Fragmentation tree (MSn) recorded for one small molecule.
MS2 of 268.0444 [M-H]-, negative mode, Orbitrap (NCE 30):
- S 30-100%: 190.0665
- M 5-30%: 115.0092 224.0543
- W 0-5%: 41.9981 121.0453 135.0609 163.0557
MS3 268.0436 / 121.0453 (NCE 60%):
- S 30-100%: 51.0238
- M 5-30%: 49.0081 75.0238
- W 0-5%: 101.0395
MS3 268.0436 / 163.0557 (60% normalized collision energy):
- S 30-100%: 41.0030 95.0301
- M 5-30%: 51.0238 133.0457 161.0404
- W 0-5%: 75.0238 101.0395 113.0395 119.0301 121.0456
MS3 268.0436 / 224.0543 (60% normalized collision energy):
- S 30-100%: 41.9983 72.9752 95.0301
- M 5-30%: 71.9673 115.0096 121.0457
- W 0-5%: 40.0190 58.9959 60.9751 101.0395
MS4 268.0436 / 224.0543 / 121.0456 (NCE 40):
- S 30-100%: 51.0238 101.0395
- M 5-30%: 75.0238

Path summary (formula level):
C12H11FNO3S-, minus C4H5NO3S gives C8H6F-
C12H11FNO3S-, minus C2H3NO2S gives C10H8FO-
C12H11FNO3S-, minus CO2 gives C11H11FNOS-, minus C3H5NOS gives C8H6F-
- Which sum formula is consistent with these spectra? C12H12FNO3S
- Write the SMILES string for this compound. O=C(O)C1CSC(Cc2ccc(F)cc2)C(=O)N1
